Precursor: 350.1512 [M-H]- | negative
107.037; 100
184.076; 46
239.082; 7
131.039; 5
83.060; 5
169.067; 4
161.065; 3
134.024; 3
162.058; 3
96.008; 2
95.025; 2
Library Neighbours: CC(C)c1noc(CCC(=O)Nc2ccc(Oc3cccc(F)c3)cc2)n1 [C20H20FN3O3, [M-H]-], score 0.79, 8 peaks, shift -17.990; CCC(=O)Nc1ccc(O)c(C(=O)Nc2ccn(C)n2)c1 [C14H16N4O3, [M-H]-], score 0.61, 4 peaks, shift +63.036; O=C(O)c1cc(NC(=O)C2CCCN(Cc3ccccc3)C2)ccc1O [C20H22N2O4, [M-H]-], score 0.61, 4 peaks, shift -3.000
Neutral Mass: 351.1583
Formula: C20H21N3O3
Precursor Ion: C20H20N3O3-
Fragments: 239.082 C14H11N2O2-; 169.067 C12H9O-; 131.039 C8H5NO-; 107.037 C6H5NO-
Smiles: CCCc1noc(CCC(=O)Nc2ccc(Oc3ccccc3)cc2)n1
Instrument: Bruker timsTOF Pro 2
Collision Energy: 40 eV
Ccs: 210.2
